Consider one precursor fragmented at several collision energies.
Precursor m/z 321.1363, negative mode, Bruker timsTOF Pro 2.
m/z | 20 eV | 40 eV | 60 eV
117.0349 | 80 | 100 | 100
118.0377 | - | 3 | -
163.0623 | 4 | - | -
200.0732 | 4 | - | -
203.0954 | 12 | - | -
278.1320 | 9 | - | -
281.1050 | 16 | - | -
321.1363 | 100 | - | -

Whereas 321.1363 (C18H17N4O2-) is the most intense fragment under gentle conditions, 117.0349 (C8H5O-) prevails under harsh ones.
{"adduct": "[M-H]-", "formula": "C18H18N4O2", "smiles": "O=C(NCc1nnc(C2CC2)n1C1CC1)c1coc2ccccc12"}
